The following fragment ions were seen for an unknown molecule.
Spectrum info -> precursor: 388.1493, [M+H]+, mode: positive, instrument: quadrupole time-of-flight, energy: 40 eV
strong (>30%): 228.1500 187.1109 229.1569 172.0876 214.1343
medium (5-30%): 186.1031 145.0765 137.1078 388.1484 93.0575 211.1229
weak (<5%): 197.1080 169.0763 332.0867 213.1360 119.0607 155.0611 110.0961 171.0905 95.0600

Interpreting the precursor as [M+H]+ gives M = 388.1493 - 1.0073, i.e. 387.1420 Da.
Of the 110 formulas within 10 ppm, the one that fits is C20H22FN3O2S (+0.9 ppm, RDBE 11).
Sub-formulas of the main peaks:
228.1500 C14H18N3+, loss of C6H5FO2S
214.1343 C13H16N3+, loss of C7H7FO2S
211.1229 C14H15N2+, loss of C6H8FNO2S
137.1078 C8H13N2+, loss of C12H10FNO2S
Fragment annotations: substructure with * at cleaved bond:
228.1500 *Nc1c(C)c(C(C)(C)C)nn1-c1ccccc1
211.1229 *c1c(C)c(C(C)(C)C)nn1-c1ccccc1
137.1078 *c1c(C)c(C(C)(C)C)nn1*
Everything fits Cc1c(C(C)(C)C)nn(-c2ccccc2)c1NS(=O)(=O)c1ccc(F)cc1, a C20H22FN3O2S molecule.
